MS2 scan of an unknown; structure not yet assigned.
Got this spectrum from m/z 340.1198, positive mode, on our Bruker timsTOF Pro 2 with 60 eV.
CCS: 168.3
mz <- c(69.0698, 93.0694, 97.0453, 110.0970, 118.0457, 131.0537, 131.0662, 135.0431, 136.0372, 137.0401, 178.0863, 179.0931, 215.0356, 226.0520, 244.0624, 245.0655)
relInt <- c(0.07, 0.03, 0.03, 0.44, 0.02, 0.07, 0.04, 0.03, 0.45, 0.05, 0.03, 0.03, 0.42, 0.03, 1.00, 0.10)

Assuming [M+H]+, what neutral mass results? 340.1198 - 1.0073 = 339.1125 Da.
formula_candidates=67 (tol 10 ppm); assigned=C14H20F3NO3S; error=+2.7 ppm; rdbe=4
Fragment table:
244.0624 C8H13F3NO2S+, loss of C6H8O
215.0356 C7H10F3O2S+, loss of C7H11NO
136.0372 C5H5F3N+, loss of C9H16O3S
131.0537 C6H11OS+, loss of C8H10F3NO2
110.0970 C7H12N+, loss of C7H9F3O3S
Note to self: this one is O=C(C1CCCC1)N1CC2C(C(F)(F)F)(CCCS2(=O)=O)C1, C14H20F3NO3S.
